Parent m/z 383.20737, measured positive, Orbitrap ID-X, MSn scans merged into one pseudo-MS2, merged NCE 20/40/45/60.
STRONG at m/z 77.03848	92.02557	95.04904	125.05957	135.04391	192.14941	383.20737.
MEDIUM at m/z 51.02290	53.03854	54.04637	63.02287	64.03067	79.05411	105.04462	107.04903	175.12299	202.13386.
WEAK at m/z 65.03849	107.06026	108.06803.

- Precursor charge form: [M+H]+
- Neutral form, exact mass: 382.2005
- What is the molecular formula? C21H26N4O3
- Give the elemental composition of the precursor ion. C21H27N4O3+
- Peak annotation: 135.04391 C8H7O2+; 95.04904 C6H7O+; 92.02557 C6H4O+
- What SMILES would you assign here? COc1cccc(C(=O)NCC(=O)NCC2CCN(c3ccncc3)CC2)c1
